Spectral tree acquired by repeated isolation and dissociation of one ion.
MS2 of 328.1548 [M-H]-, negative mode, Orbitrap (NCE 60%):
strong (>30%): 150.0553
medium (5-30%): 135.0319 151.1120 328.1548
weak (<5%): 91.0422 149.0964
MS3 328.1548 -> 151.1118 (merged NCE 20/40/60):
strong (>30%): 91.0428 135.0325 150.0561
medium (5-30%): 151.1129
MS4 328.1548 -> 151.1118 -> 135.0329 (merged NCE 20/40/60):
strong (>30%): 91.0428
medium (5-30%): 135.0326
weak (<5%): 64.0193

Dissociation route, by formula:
C19H22NO4- -(C9H7NO3)-> C10H15O-
- Molecular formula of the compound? C19H23NO4
- Translate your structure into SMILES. COC(=O)c1ccc(NC(=O)C23CCC(C)(C(=O)C2)C3(C)C)cc1
